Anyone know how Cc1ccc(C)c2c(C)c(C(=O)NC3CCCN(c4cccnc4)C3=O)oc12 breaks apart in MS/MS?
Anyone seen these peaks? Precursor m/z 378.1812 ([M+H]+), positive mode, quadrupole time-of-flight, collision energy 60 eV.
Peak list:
ions <- data.frame(productMz = c(187.076, 147.093, 131.086, 129.070, 121.040, 119.061, 116.063, 115.055, 107.061, 105.045, 91.055, 78.035),
  int = c(100, 58, 50, 9, 8, 7, 18, 12, 9, 14, 21, 9))
